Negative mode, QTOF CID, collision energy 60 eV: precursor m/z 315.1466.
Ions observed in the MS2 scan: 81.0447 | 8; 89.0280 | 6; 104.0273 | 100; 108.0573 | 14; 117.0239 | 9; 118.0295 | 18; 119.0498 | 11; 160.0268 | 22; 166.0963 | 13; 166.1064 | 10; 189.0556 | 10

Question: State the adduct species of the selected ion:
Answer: [M-H]-
Question: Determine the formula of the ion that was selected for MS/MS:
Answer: C16H19N4O3-
Question: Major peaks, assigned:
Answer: 160.0268 C8H4N2O2-; 108.0573 C5H6N3-; 81.0447 C4H5N2-
Question: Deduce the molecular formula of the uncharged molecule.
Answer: C16H20N4O3
Question: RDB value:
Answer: 9
Question: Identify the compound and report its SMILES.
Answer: CNC(=O)C1CCCC1Nc1nnc(-c2ccc(OC)cc2)o1
